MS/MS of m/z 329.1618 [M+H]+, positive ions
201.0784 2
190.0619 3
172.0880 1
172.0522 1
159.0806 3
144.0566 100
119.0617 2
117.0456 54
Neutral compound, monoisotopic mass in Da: 328.1535
Formula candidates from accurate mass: C10H20N10OS (+0.9 ppm), C17H20N4O3 (+3.0 ppm), C15H22F2N4S (+3.7 ppm), C17H23ClF2N2 (+8.4 ppm); 42 CHNOPSFCl formulas within 10 ppm
MolecularFormula: C17H20N4O3
Interpreted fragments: 144.0566 C8H6N3+, 117.0456 C7H5N2+
Substructure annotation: amide; pyridine; morpholine; imidazole
Can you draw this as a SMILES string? O=C(c1ccnc(-c2ncc[nH]2)c1)N1CCOC(C2CCCO2)C1
What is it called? 4-[2-(1H-imidazol-2-yl)pyridine-4-carbonyl]-2-(oxolan-2-yl)morpholine
Which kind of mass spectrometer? Bruker timsTOF Pro 2
Collision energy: 60 eV
Collision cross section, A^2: 172.3
